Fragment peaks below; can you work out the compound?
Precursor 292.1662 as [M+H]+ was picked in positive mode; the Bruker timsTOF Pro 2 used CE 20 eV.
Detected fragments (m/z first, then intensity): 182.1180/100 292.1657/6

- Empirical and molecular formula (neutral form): C15H21N3O3
- Assigned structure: COC(=O)C12CCCC1CN(Cc1nc(C3CC3)no1)C2
